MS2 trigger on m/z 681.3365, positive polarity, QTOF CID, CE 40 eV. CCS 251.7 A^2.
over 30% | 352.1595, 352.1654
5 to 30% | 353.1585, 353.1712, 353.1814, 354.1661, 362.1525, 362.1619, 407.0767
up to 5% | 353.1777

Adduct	[2M+Na]+
Neutral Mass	329.1739
Formula	C18H23N3O3
